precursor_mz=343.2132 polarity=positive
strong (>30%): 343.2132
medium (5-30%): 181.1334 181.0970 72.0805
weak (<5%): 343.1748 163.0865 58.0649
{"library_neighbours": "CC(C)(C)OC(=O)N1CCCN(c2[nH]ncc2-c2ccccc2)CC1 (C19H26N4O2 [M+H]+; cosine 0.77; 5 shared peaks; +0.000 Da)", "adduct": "[M+H]+", "formula": "C19H26N4O2", "rdbe": "9", "smiles": "CN(C)CCOc1ccc(NC(=O)c2n[nH]c3c2CCCCC3)cc1", "instrument": "Orbitrap ID-X", "collision_energy": "NCE 20"}
